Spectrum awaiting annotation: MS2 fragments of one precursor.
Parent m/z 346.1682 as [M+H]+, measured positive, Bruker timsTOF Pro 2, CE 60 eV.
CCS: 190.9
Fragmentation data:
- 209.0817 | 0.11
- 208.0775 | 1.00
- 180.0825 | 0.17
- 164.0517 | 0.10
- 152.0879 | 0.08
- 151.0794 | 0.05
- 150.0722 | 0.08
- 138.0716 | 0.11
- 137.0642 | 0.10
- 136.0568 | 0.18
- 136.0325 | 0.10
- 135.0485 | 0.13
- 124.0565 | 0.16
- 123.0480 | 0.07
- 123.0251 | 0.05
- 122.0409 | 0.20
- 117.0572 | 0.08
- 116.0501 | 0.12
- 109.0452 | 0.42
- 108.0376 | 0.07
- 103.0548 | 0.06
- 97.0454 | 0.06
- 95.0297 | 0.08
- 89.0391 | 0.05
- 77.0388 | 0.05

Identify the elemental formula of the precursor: C17H21FN5O2+. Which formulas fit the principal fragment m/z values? 208.0775 C11H11FNO2+, 180.0825 C10H11FNO+, 136.0568 C8H7FN+, 122.0409 C7H5FN+, 109.0452 C7H6F+. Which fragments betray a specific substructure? 109.0452 = fluorobenzyl. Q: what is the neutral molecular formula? C17H20FN5O2. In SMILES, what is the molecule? O=C(NCc1nc(C2CC2)n[nH]1)c1ccc(N2CCOCC2)c(F)c1. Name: N-[(3-cyclopropyl-1H-1,2,4-triazol-5-yl)methyl]-3-fluoro-4-(morpholin-4-yl)benzamide.
